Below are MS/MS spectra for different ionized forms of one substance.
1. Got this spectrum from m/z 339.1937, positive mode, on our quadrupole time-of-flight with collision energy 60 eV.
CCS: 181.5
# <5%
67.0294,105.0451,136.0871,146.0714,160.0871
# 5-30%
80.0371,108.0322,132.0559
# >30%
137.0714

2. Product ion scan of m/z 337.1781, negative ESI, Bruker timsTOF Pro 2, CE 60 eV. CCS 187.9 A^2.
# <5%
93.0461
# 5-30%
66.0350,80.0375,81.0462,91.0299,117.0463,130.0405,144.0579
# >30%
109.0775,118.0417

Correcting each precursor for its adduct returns 338.1864 from 339.1937 as [M+H]+, 338.1854 from 337.1781 as [M-H]-.
1. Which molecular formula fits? C18H22N6O
2. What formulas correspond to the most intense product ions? from the [M-H]- precursor, 118.0417 C6H4N3-; 109.0775 C6H9N2-; 81.0462 C4H5N2-; 80.0375 C4H4N2-; 66.0350 C4H4N-
3. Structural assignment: CCCc1cc(C(=O)N2CCCN(c3ncccc3C#N)CC2)[nH]n1
